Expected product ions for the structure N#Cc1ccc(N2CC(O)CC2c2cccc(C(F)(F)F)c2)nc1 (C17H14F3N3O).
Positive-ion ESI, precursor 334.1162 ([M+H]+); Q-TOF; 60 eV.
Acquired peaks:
- 76.0188:0.14
- 103.0298:1.00
- 104.0377:0.07
- 105.0455:0.15
- 117.0453:0.12 <C7H5N2+>
- 119.0482:0.06
- 127.0551:0.09
- 128.0623:0.20
- 132.0562:0.16
- 144.0563:0.34
- 151.0357:0.07 <C9H5F2+>
- 156.0562:0.33
- 159.0418:0.07 <C8H6F3+>
- 162.0673:0.08 <C8H8N3O+>
- 177.0520:0.42
- 212.0684:0.05 <C11H9F3N+>
